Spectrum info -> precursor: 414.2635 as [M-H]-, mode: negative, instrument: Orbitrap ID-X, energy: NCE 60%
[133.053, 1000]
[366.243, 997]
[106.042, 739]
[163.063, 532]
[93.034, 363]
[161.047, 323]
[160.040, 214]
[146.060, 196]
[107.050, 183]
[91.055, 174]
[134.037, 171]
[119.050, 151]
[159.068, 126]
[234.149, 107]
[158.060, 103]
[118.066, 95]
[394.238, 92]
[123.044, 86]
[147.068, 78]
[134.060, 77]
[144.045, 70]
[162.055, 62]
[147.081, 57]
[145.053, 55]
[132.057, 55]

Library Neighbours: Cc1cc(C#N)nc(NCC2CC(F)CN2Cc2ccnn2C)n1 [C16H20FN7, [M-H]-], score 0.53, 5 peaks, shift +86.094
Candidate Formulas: C16H36F3N7S (+0.7 ppm), C20H38ClN5O2 (-1.5 ppm), C25H37NO4 (-3.6 ppm), C18H37ClF3N5 (+4.4 ppm); 18 CHNOPSFCl formulas within 5 ppm
Formula: C25H37NO4
Fragments: 366.243 C24H32NO2-, 163.063 C9H9NO2-, 133.053 C8H7NO-, 106.042 C7H6O-, 93.034 C6H5O-
Class: Benzene and substituted derivatives / Benzyl alcohols
Groups: phenol, alcohol, secondary amine, benzene ring
Name: salmeterol
Smiles: OCc1cc(C(O)CNCCCCCCOCCCCc2ccccc2)ccc1O
